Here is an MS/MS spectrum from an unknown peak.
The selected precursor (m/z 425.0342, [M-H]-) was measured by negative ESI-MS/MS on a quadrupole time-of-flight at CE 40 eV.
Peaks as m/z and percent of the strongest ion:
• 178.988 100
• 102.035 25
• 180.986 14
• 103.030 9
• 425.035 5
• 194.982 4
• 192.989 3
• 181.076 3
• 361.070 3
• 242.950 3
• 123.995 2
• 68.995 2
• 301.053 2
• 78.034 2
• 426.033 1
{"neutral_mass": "426.0417", "precursor_ion": "C19H13ClF3N2O2S-", "fragments": "178.988 C7H3ClF3-, 103.030 C6H3N2-, 102.035 C7H4N-", "formula": "C19H14ClF3N2O2S", "rdbe": "12", "groups": "sulfonamide, benzene ring, pyridine, trifluoromethyl, aryl chloride", "smiles": "O=S(=O)(NC(c1ccccc1)c1ccccn1)c1ccc(Cl)cc1C(F)(F)F"}
